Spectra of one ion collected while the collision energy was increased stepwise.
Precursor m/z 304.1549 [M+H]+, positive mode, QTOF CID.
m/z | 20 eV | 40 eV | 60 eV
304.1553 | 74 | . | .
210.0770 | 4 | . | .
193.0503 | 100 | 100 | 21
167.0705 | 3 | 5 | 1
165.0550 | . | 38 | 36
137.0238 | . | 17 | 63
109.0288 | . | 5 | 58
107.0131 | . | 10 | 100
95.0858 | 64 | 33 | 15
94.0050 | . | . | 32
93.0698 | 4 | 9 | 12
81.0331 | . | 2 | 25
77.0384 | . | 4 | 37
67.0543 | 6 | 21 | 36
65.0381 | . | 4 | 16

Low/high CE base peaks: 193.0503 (C10H9O4+) / 107.0131 (C6H3O2+).
{"fragments": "193.0503 C10H9O4+; 165.0550 C9H9O3+; 137.0238 C7H5O3+; 109.0288 C6H5O2+; 107.0131 C6H3O2+; 95.0858 C7H11+; 93.0698 C7H9+; 81.0331 C5H5O+", "formula": "C17H21NO4", "smiles": "COc1cc(C(=O)NC(C2CC2)C2CC2)cc2c1OCCO2"}
